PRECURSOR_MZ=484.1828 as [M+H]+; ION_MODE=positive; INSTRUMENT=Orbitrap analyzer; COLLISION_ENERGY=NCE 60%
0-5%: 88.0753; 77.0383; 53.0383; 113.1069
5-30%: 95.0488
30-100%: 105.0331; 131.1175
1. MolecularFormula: C26H30ClN3O2S
2. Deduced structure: CCc1cc(C(c2ccc(Cl)cc2)N2CCN(CCO)CC2)c(NC(=O)c2ccccc2)s1
